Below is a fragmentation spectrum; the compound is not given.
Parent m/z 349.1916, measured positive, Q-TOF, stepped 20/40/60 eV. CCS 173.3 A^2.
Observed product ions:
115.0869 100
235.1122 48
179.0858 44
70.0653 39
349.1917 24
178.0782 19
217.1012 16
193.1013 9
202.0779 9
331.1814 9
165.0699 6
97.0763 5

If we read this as [M+H]+, the neutral should be 349.1916 - 1.0073 = 348.1843 Da.
42 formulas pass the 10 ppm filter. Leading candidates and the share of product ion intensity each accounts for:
C13H26FN6O2P +1.2 ppm, 95%
C22H24N2O2 +1.6 ppm, 100%
C12H22F2N8O2 +2.7 ppm, 91%
C15H21FN8O +6.0 ppm, 97%
Given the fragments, C22H24N2O2 is the most plausible formula (+1.6 ppm; RDBE 12).
Explaining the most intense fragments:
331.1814 C22H23N2O+, loss of water (H2O)
235.1122 C17H15O+, loss of C5H10N2O
217.1012 C17H13+, loss of C5H12N2O2
202.0779 C16H10+, loss of C6H15N2O2
193.1013 C15H13+, loss of C7H12N2O2
179.0858 C14H11+, loss of C8H14N2O2
178.0782 C14H10+, loss of C8H15N2O2
115.0869 C5H11N2O+, loss of C17H14O
70.0653 C4H8N+, loss of C18H17NO2
Fragmentation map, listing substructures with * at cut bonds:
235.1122 *C(=O)CCCc1ccc2c(c1)-c1ccccc1C2
193.1013 *CCc1ccc2c(c1)-c1ccccc1C2
179.0858 *Cc1ccc2c(c1)-c1ccccc1C2
178.0782 *Cc1ccc2c(c1)-c1ccccc1C2
This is 4-(9H-fluoren-3-yl)-N-(2-oxopiperidin-3-yl)butanamide (C22H24N2O2): c1ccc2c(c1)Cc1ccc(CCCC(=O)NC3CCCNC3=O)cc1-2
